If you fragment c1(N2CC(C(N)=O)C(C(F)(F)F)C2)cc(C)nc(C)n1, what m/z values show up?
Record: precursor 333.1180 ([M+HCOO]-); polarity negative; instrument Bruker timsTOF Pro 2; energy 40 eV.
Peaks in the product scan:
mz	92.013	122.072	112.020	227.093	132.026	184.082	184.089	143.064	132.031
RelativeIntensity	1.00	0.57	0.56	0.52	0.10	0.06	0.06	0.03	0.03
CCS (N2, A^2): 184.6
